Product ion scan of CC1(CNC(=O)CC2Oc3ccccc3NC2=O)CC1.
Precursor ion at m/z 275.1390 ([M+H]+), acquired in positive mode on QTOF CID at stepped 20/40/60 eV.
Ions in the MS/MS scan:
mzs = [86.0969, 93.0341, 120.0452, 148.0403, 190.0508, 257.1293, 275.1391];
intensities = [7.2, 6.7, 100.0, 67.0, 74.6, 2.4, 6.2];
ann = ["C5H12N+", "C6H5O+", "C7H6NO+", "C8H6NO2+", "C10H8NO3+", "C15H17N2O2+", "C15H19N2O3+"]
CCS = 165.8
